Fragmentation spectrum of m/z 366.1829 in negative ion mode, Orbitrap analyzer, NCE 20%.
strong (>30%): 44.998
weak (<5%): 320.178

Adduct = [M+HCOO]-
Neutral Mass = 321.1853
Precursor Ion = C18H25FN3O4-
Formula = C17H24FN3O2
Rdbe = 7
Smiles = O=C(NCc1ccc(F)cc1)NCC1(N2CCOCC2)CCC1
